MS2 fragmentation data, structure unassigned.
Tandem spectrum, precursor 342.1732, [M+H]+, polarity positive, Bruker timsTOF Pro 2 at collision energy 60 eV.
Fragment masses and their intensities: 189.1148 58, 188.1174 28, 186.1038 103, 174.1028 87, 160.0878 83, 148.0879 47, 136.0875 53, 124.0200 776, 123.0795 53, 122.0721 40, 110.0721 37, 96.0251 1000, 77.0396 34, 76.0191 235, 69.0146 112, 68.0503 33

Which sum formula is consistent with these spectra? C18H20FN5O
Output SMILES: O=C(c1ccncc1F)N1CC(c2nc(C3CC3)n[nH]2)C(C2CC2)C1
